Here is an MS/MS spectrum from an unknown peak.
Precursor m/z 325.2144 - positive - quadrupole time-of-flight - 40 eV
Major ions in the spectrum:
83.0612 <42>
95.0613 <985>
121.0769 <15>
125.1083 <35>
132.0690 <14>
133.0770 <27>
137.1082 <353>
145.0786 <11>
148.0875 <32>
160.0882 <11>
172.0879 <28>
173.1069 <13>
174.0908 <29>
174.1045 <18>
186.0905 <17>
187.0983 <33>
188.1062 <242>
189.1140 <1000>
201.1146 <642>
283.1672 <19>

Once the [M+H]+ adduct is accounted for, M = 325.2144 - 1.0073 = 324.2071 Da.
There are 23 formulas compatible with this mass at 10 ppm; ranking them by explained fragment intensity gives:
C18H24N6 +2.7 ppm, 100%
C17H28N2O4 +6.8 ppm, 97%
C15H25FN6O -0.8 ppm, 79%
C15H28N6S -7.7 ppm, 79%
Final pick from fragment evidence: C18H24N6, at +2.7 ppm, RDBE 10.
Fragment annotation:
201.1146 C11H13N4+, loss of C7H12N2
189.1140 C10H13N4+, loss of C8H12N2
188.1062 C10H12N4+, loss of C8H13N2
187.0983 C10H11N4+, loss of C8H14N2
137.1082 C8H13N2+, loss of C10H12N4
125.1083 C7H13N2+, loss of C11H12N4
95.0613 C5H7N2+, loss of C13H18N4
83.0612 C4H7N2+, loss of C14H18N4
Proposed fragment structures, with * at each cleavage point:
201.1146 *CNc1cc(-c2n[nH]c(C)n2)ccc1C
189.1140 *Nc1cc(-c2n[nH]c(C)n2)ccc1C
188.1062 *Nc1cc(-c2n[nH]c(C)n2)ccc1C
187.0983 *Nc1cc(-c2n[nH]c(C)n2)ccc1C
The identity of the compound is Cc1nc(-c2ccc(C)c(NCc3cn(C(C)C)nc3C)c2)n[nH]1, formula C18H24N6.
